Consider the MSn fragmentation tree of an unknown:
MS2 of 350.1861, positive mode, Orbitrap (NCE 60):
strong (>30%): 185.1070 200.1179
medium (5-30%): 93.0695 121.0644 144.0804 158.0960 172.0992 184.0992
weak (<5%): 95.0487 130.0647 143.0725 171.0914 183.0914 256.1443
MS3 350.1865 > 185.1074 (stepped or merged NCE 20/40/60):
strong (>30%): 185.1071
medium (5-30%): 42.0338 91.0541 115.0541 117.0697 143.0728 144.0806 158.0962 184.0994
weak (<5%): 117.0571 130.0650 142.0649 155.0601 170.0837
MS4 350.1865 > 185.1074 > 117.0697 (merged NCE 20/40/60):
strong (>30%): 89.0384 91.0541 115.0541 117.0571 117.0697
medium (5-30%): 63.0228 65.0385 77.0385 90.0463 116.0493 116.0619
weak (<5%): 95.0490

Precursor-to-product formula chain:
C21H24N3O2+ -(C9H11NO2)-> C12H13N2+
- What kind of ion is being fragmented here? [M+H]+
- Assigned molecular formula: C21H23N3O2
- SMILES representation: CC(Oc1ccccc1)C(=O)NCCc1ccc(-c2cnn(C)c2)cc1
